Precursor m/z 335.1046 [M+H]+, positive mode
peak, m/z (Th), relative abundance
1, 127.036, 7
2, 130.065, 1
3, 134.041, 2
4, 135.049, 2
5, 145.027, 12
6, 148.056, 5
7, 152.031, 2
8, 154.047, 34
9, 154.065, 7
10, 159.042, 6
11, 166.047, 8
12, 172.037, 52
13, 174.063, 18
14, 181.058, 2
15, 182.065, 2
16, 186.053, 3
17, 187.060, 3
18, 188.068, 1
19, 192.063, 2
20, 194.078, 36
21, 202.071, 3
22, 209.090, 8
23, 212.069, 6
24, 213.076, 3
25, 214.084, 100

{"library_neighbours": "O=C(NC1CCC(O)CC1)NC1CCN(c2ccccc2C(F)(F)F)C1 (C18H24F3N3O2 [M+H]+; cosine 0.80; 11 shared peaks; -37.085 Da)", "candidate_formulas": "C14H17F3N2O2S (+3.1 ppm), C13H19FN2O5S (-7.6 ppm), C13H16F6O3 (-9.1 ppm), C20H15FN2S (+10.0 ppm); 91 CHNOPSFCl formulas within 10 ppm", "formula": "C14H17F3N2O2S", "smiles": "O=S(=O)(NC1CCN(c2ccccc2C(F)(F)F)C1)C1CC1", "instrument": "Bruker timsTOF Pro 2", "collision_energy": "40 eV", "ccs": "166.1"}
